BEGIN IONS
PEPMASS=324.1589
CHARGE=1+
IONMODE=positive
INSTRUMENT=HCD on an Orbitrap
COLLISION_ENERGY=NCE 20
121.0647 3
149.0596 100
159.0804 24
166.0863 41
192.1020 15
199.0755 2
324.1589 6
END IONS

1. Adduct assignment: [M+H]+
2. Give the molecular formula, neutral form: C20H21NO3
3. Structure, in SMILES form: CCOc1ccccc1C(=O)NC(C)Cc1cc2ccccc2o1
